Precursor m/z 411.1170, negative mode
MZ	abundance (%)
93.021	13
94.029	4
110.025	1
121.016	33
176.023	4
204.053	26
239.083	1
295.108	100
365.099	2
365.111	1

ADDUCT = [M+HCOO]-
NEUTRAL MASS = 366.1191
CANDIDATE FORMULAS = C18H17F3N2O3 (-0.9 ppm), C13H23N2O8P (-1.1 ppm), C20H18N2O5 (-7.6 ppm); 121 CHNOPSFCl formulas within 10 ppm
FORMULA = C18H17F3N2O3
FRAGMENTS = 295.108 C17H15N2O3-, 204.053 C10H8N2O3-, 94.029 C5H4NO-
SMILES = O=C(c1ccc(OCc2ccccc2)nc1)N1CCC(O)(C(F)(F)F)C1
INSTRUMENT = Bruker timsTOF Pro 2
COLLISION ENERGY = stepped 20/40/60 eV
CCS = 197.1
